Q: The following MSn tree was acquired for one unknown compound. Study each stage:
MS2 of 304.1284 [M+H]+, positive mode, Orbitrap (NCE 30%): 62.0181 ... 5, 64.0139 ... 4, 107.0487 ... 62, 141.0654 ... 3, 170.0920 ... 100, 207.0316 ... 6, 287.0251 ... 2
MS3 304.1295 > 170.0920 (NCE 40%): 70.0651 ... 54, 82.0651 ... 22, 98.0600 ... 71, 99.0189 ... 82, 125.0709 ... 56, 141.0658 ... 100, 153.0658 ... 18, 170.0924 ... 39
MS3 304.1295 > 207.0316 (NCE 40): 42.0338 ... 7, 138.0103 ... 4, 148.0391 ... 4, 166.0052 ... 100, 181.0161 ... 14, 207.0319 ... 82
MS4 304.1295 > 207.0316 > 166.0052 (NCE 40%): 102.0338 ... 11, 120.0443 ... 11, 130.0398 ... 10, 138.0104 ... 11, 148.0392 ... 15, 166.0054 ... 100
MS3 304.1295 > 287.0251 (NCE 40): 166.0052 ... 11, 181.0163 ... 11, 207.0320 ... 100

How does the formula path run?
C15H18N3O4+ -(C8H6O2)-> C7H12N3O2+
{"formula": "C15H17N3O4", "smiles": "O=C1NC(=O)C2(CCCN(C(=O)Cc3ccc(O)cc3)C2)N1"}
